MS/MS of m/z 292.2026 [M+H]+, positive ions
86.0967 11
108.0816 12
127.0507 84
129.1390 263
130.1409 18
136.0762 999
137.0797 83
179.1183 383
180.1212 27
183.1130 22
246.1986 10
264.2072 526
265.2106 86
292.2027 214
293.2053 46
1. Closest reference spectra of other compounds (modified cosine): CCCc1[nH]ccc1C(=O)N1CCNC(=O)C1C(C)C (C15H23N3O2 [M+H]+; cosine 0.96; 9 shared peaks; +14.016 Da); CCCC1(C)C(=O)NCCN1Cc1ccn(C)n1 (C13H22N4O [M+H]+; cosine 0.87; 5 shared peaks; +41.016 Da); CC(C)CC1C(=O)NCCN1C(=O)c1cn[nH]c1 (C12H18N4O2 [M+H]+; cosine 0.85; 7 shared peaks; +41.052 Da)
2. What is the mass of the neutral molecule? 291.1947
3. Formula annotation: C16H25N3O2
4. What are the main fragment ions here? 264.2072 C15H26N3O+, 179.1183 C10H15N2O+, 136.0762 C8H10NO+, 129.1390 C7H17N2+, 127.0507 C5H7N2O2+
5. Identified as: 3-(2-methylpropyl)-4-[2-(propan-2-yl)-1H-pyrrole-3-carbonyl]piperazin-2-one
6. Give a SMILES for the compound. CC(C)CC1C(=O)NCCN1C(=O)c1cc[nH]c1C(C)C
7. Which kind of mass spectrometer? Bruker timsTOF Pro 2
8. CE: 20 eV
9. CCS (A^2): 168.8
